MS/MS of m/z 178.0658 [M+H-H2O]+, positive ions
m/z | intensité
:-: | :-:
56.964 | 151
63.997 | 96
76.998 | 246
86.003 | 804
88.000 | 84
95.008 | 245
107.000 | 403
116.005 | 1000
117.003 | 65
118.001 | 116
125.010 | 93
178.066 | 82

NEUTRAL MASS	195.0696
CANDIDATE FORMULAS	C5H11ClFN5 (+2.0 ppm), C10H10FNO2 (-2.4 ppm), C13H9NO (+3.5 ppm)
FORMULA	C10H10FNO2
FRAGMENTS	116.005 C8HF+
SMILES	O=C(O)c1cc(F)cc2c1CNCC2
INSTRUMENT	Orbitrap ID-X
COLLISION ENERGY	merged NCE 20/45/60
